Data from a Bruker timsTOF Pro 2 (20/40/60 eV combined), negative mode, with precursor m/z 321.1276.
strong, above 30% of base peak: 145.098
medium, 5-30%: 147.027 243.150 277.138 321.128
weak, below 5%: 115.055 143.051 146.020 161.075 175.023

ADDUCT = [M-H]-
NEUTRAL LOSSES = CO2 (carbon dioxide) to 277.138
FORMULA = C16H22N2O3S
SMILES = C(=O)(C1SCCc2ccccc21)N(CCN(C)C)CC(=O)O
